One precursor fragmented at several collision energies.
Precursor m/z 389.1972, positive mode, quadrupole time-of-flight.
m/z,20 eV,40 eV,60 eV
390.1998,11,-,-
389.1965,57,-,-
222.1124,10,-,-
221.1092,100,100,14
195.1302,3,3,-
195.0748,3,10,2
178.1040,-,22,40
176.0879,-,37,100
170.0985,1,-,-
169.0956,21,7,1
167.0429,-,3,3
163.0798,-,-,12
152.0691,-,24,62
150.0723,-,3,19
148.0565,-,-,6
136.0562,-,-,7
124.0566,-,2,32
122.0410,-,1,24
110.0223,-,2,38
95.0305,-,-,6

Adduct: [M+H]+. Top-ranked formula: C18H24F4N4O. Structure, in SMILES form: O=C(NCC1CCN(c2ccc(F)cc2)C1)NC1CCN(CC(F)(F)F)C1.
